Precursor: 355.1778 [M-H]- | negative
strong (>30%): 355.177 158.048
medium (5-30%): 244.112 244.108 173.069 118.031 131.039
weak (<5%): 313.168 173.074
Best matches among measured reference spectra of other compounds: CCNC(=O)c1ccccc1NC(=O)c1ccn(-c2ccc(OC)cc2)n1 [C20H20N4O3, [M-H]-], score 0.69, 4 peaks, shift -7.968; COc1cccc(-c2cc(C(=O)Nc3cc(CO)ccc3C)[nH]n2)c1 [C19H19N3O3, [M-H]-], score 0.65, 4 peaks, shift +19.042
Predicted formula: C19H24N4O3
Give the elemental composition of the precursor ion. C19H23N4O3-
Which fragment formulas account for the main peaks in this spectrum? 244.108 C13H14N3O2-; 158.048 C9H6N2O-; 118.031 C7H4NO-
Hydrogen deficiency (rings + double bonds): 10
Identify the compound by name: N-{[1-(4-methoxyphenyl)-1H-pyrazol-3-yl]methyl}-3-[(2-methylcyclopropyl)formamido]propanamide
Annotation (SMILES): COc1ccc(-n2ccc(CNC(=O)CCNC(=O)C3CC3C)n2)cc1
Instrument: Bruker timsTOF Pro 2
Collision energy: 20/40/60 eV combined
Collision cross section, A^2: 199.3
